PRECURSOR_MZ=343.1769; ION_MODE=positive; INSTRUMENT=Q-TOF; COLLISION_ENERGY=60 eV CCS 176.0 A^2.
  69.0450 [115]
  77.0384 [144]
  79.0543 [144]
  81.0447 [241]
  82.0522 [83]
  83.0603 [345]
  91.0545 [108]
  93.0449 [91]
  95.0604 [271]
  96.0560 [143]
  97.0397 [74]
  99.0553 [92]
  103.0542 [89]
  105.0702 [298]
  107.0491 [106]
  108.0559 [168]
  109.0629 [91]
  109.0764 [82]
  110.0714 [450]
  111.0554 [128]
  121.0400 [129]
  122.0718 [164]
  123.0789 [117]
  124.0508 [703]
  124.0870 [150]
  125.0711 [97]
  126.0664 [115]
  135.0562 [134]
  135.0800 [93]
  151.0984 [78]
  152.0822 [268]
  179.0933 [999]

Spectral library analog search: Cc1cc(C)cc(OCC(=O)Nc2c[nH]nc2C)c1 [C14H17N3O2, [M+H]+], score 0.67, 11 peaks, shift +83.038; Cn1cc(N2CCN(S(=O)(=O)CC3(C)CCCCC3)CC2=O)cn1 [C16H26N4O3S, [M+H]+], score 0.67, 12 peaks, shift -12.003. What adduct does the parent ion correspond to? [M+H]+. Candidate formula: C18H22N4O3. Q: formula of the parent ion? C18H23N4O3+. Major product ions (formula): 179.0933 C8H11N4O+, 124.0508 C5H6N3O+, 110.0714 C5H8N3+. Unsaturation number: 10. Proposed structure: Cc1ccc(C)c(OCC(=O)N2CCN(c3cnn(C)c3)C(=O)C2)c1.
